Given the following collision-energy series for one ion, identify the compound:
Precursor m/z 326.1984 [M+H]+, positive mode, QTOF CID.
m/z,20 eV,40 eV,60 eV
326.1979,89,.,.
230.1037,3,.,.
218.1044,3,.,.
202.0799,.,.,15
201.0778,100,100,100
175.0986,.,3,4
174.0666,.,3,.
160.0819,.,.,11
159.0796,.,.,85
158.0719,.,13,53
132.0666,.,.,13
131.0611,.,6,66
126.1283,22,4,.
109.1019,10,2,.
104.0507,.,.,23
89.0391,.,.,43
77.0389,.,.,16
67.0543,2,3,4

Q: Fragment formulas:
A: 201.0778 C10H9N4O+; 158.0719 C9H8N3+; 131.0611 C8H7N2+; 126.1283 C8H16N+; 109.1019 C8H13+; 104.0507 C7H6N+; 89.0391 C7H5+; 77.0389 C6H5+
Q: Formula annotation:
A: C18H23N5O
Q: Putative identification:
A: 3-(2,2-dicyclopropylethyl)-1-{[3-(1H-1,2,4-triazol-1-yl)phenyl]methyl}urea
Q: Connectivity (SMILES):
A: O=C(NCc1cccc(-n2cncn2)c1)NCC(C1CC1)C1CC1
